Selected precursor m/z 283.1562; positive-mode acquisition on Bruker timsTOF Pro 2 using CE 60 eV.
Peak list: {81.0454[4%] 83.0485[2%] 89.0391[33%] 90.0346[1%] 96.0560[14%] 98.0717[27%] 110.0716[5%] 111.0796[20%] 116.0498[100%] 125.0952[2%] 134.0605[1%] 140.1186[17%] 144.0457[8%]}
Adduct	[M+H]+
Formula	C16H18N4O
Name	N-(1-methyl-3-propyl-1H-pyrazol-5-yl)-1H-indole-7-carboxamide
Smiles	CCCc1cc(NC(=O)c2cccc3cc[nH]c23)n(C)n1
